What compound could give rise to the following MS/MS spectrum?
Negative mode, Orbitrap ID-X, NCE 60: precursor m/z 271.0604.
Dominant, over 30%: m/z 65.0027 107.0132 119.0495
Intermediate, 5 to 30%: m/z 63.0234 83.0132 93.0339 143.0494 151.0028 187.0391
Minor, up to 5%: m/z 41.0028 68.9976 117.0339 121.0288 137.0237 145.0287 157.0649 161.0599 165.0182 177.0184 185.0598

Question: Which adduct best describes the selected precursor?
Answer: [M-H]-
Question: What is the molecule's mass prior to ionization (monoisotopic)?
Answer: 272.0685
Question: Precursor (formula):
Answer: C15H11O5-
Question: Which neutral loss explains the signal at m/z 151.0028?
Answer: C8H8O
Question: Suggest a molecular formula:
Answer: C15H12O5
Question: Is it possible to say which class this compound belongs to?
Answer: Linear 1,3-diarylpropanoids
Question: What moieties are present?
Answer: ketone, phenol, benzene ring
Question: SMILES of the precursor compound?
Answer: O=C(C=Cc1ccc(O)cc1)c1c(O)cc(O)cc1O
Question: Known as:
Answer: naringenin chalcone
Question: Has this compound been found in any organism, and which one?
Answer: Streptomyces venezuelae, Salvia xalapensis and others
